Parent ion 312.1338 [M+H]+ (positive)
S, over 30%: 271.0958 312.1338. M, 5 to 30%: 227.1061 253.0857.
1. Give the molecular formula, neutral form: C12H18ClN7O
2. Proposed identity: n,n-hexamethyleneamiloride
3. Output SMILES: NC(N)=NC(=O)c1nc(Cl)c(N2CCCCCC2)nc1N
4. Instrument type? Orbitrap ID-X
5. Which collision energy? NCE 20
